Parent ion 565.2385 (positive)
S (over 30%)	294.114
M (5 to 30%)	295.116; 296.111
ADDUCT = [2M+Na]+
FORMULA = C13H21NO3S
FRAGMENTS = 294.114 C13H21NNaO3S+
INSTRUMENT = Bruker timsTOF Pro 2
COLLISION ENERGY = 40 eV
CCS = 239.7
